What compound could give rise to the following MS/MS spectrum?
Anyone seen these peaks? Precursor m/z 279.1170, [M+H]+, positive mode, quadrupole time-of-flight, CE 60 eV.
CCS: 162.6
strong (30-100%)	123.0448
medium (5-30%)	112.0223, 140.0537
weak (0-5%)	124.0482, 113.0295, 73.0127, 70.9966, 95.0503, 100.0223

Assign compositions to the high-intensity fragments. 140.0537 C7H10NS+; 123.0448 C7H7O2+; 112.0223 C5H6NS+
To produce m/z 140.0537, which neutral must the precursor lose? C7H9NO2
Which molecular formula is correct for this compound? C14H18N2O2S
In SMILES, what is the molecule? CCC(NC(=O)c1c(C)coc1C)c1nc(C)cs1
Identify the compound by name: 2,4-dimethyl-N-[1-(4-methyl-1,3-thiazol-2-yl)propyl]furan-3-carboxamide
